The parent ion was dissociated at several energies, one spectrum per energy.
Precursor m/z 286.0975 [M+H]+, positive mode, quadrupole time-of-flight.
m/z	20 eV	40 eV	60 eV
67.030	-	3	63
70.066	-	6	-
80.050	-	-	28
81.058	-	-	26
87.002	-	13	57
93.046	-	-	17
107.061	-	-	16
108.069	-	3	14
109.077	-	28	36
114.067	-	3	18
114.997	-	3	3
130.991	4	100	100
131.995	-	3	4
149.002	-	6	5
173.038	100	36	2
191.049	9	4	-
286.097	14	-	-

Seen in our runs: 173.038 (C6H9N2O2S+) tops the low-energy scan, 130.991 (C3H3N2O2S+) tops the high-energy scan.
1. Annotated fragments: 173.038 C6H9N2O2S+, 130.991 C3H3N2O2S+, 114.067 C4H8N3O+, 109.077 C6H9N2+, 108.069 C6H8N2+, 107.061 C6H7N2+, 93.046 C5H5N2+, 87.002 C2H3N2S+
2. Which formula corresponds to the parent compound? C10H15N5O3S
3. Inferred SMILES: CCc1nc(NS(=O)(=O)c2cn(C(C)C)cn2)no1
